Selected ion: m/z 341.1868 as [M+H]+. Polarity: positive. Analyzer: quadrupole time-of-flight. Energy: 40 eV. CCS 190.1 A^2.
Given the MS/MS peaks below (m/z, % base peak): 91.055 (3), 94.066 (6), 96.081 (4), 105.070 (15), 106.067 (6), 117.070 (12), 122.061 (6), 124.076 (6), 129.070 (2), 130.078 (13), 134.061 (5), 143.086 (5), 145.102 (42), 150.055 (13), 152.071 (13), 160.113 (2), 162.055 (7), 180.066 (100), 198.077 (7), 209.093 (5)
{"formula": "C20H24N2O3", "smiles": "c1(C2CCN(C(=O)c3coc(C4CCOCC4)n3)C2)ccccc1C"}
